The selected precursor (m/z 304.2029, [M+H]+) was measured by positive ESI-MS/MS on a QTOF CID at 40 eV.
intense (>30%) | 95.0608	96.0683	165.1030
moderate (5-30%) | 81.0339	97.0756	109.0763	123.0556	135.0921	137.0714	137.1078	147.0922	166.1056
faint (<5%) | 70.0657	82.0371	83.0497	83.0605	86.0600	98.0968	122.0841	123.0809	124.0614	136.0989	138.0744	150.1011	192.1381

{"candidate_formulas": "C17H25N3O2 (+3.1 ppm), C10H22FN9O (+8.2 ppm), C12H23F2N7 (-8.8 ppm); 11 CHNOPSFCl formulas within 10 ppm", "formula": "C17H25N3O2", "fragments": "165.1030 C9H13N2O+; 137.1078 C8H13N2+; 137.0714 C7H9N2O+; 123.0556 C6H7N2O+; 97.0756 C5H9N2+; 96.0683 C5H8N2+; 95.0608 C5H7N2+; 81.0339 C5H5O+", "smiles": "CC(CCc1ccco1)NC1CCCOC1c1nccn1C"}
